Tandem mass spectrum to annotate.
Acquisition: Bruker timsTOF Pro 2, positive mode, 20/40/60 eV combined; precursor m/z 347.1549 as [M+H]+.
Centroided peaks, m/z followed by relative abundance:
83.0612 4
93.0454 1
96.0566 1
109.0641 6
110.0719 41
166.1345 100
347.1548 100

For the [M+H]+ case the neutral comes to 347.1549 - 1.0073 = 346.1476 Da.
Q: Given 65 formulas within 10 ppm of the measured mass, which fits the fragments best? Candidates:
C10H22N10S2 +1.7 ppm, 100%
C15H16F2N8 +3.0 ppm, 100%
C13H22N4O7 -3.5 ppm, 100%
C17H22N4O2S +3.7 ppm, 100%
Candidates C17H22N4O2S and C10H22N10S2 share identical fragment coverage; final call C17H22N4O2S (+3.7 ppm, RDBE 9).
Reading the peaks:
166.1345 C9H16N3+, loss of C8H7NO2S
110.0719 C5H8N3+, loss of C12H15NO2S
83.0612 C4H7N2+, loss of C13H16N2O2S
Structural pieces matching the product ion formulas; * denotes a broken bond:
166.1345 *Nc1cc(CC(C)(C)C)nn1C
110.0719 *Cc1cc(N*)n(C)n1
83.0612 *c1cc(*)n(C)n1
It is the C17H22N4O2S compound drawn as Cc1ccc(C#N)cc1S(=O)(=O)Nc1cc(CC(C)(C)C)nn1C.
